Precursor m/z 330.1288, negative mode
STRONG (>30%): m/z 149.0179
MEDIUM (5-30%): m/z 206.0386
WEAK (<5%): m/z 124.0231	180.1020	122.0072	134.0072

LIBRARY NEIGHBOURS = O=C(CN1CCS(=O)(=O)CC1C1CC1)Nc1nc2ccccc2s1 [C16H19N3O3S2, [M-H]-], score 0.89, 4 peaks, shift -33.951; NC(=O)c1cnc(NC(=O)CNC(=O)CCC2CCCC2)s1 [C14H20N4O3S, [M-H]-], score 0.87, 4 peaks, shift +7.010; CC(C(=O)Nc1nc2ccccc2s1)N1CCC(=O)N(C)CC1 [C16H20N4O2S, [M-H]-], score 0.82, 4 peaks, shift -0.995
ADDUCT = [M-H]-
FORMULA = C17H21N3O2S
GROUPS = amide, benzene ring, thiazole
SMILES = O=C(CC1CCCCC1)NCC(=O)Nc1nc2ccccc2s1
INSTRUMENT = Bruker timsTOF Pro 2
COLLISION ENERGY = 40 eV
CCS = 186.5
